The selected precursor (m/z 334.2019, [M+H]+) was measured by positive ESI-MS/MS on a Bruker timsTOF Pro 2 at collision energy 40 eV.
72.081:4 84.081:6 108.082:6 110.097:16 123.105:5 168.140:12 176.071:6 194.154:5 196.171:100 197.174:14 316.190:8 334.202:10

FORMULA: C19H27NO4
PRECURSOR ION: C19H28NO4+
SMILES: c1ccc(C(=O)O)c(OCCN2CCC(C3CCCCO3)CC2)c1
